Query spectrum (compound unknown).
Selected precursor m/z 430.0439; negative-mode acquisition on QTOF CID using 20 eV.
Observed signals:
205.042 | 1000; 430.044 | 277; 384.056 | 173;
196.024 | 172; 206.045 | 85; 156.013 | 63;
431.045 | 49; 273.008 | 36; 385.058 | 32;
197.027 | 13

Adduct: [M-H]-
Neutral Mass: 431.0507
Formula: C20H15ClFN3O3S
Rdbe: 14
Groups: amide, thioether, benzene ring, aryl fluoride, aryl chloride
Name: 3-[3-(3-chlorophenyl)-1,2-oxazole-5-carbonyl]-N-(3-fluorophenyl)-1,3-thiazolidine-4-carboxamide
Smiles: O=C(Nc1cccc(F)c1)C1CSCN1C(=O)c1cc(-c2cccc(Cl)c2)no1
